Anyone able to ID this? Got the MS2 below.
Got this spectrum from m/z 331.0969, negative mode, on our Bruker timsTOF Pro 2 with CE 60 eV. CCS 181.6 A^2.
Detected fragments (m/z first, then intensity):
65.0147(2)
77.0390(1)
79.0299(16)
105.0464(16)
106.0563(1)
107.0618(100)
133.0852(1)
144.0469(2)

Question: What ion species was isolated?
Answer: [M-H]-
Question: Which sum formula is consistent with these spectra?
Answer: C16H17ClN4O2
Question: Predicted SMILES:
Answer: CC(NC(=O)c1cnn2c1CCC2)(C(N)=O)c1cccc(Cl)c1
